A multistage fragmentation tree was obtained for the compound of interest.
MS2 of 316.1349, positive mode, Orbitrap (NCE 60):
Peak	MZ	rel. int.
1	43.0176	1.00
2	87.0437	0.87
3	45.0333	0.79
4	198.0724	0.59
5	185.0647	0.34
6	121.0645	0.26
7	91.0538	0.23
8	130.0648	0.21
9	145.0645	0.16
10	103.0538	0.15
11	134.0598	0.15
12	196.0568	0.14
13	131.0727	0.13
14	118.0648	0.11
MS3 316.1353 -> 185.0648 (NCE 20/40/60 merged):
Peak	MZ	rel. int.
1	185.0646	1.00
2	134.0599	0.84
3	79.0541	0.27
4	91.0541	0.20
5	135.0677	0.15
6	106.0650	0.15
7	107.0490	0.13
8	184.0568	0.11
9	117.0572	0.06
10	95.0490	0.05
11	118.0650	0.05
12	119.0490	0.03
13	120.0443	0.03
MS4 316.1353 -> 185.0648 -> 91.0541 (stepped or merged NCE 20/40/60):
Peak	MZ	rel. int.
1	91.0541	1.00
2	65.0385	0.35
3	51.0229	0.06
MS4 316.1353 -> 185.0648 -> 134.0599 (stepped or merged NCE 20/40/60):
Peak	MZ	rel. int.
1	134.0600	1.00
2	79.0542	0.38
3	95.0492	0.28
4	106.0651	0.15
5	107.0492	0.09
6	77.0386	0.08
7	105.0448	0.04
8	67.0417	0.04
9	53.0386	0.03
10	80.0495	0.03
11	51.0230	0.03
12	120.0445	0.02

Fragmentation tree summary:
C15H20F2NO4+ -(C6H11O3)-> C9H9F2NO+ -(C2H2F2NO)-> C7H7+
C15H20F2NO4+ -(C6H11O3)-> C9H9F2NO+ -(CHF2)-> C8H8NO+
PRECURSOR_TYPE: [M+H]+. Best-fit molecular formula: C15H19F2NO4. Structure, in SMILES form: O=C(O)CCCN1CCOC(c2ccc(OC(F)F)cc2)C1.
